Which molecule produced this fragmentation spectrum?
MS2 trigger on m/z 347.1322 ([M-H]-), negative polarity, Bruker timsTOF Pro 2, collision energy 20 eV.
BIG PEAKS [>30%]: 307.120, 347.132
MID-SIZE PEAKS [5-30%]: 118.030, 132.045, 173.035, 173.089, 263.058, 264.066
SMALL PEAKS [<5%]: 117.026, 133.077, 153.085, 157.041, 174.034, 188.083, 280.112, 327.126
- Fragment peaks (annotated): 307.120 C17H15N4O2-; 263.058 C14H7N4O2-; 173.089 C8H11F2N2-; 173.035 C9H5N2O2-; 118.030 C7H4NO-
- What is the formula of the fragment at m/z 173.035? C9H5N2O2-
- Provide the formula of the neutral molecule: C17H18F2N4O2
- What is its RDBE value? 10
- Functional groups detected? amide; benzene ring; pyrazole
- Which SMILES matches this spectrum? CC(C)Cn1ncc(C(=O)NCc2nc3ccccc3o2)c1C(F)F
